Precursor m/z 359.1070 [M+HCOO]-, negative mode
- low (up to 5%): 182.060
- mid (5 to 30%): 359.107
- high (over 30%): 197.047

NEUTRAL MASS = 314.1089
CANDIDATE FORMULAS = C17H18N2O2S (-0.3 ppm), C13H21ClF2O4 (-2.7 ppm), C14H19FN2O3S (-4.0 ppm); 25 CHNOPSFCl formulas within 5 ppm
FORMULA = C17H18N2O2S
INSTRUMENT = Orbitrap ID-X
COLLISION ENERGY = 45% (normalized)
